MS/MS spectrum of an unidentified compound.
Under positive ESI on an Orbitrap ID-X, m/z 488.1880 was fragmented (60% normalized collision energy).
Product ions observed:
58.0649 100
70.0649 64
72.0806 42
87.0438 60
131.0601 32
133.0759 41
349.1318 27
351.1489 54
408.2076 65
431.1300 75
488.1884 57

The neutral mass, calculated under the [M+H]+ assumption, is 488.1880 - 1.0073 = 487.1807 Da.
There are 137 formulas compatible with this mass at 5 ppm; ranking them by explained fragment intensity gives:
C23H30N5O3PS +0.1 ppm, 94%
C15H34N7O5PS2 +1.4 ppm, 94%
C25H25N7O2S +3.4 ppm, 94%
Coverage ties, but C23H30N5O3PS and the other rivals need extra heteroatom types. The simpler C25H25N7O2S is right (+3.4 ppm; RDBE 17).
Assigned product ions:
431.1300 C22H19N6O2S+, loss of C3H7N
408.2076 C25H24N6+, loss of H2NO2S
72.0806 C4H10N+, loss of C21H16N6O2S
70.0649 C4H8N+, loss of C21H18N6O2S
58.0649 C3H8N+, loss of C22H18N6O2S
Observed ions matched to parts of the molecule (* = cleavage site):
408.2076 *c1ccc(-c2nc3ccc(-c4nc5ccc(N6CCN(C)CC6)cc5[nH]4)cc3[nH]2)cc1
Formula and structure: C25H25N7O2S; CN1CCN(c2ccc3nc(-c4ccc5nc(-c6ccc(S(N)(=O)=O)cc6)[nH]c5c4)[nH]c3c2)CC1
